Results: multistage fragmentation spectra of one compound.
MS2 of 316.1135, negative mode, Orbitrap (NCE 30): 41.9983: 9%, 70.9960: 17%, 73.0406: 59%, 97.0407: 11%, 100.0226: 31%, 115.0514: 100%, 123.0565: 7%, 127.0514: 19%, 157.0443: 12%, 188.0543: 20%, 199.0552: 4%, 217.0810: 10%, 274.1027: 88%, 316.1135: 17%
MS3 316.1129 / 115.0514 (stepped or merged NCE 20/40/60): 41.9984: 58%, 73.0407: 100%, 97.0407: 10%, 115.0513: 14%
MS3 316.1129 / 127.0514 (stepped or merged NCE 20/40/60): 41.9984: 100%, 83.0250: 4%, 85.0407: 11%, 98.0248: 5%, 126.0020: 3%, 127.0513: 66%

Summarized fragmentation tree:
C16H18N3O2S-, minus C12H11NS gives C4H7N2O2-
C16H18N3O2S-, minus C11H11NS gives C5H7N2O2-
Adduct	[M-H]-
Formula	C16H19N3O2S
Smiles	CC(=O)NCC(=O)NCc1sc(-c2ccccc2C)nc1C
